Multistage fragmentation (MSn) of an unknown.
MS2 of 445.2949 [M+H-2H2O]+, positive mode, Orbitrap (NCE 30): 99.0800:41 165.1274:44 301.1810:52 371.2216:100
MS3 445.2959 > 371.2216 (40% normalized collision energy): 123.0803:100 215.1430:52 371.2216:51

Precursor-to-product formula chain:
C27H41O5+ -(C4H10O)-> C23H31O4+
formula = C27H44O7
class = Bile acids, alcohols and derivatives
smiles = CC(C)(O)CCC(O)C(C)(O)C1CCC2(O)C3=CC(=O)C4CC(O)C(O)CC4(C)C3CCC12C
name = 20-HYDROXYECDYSONE
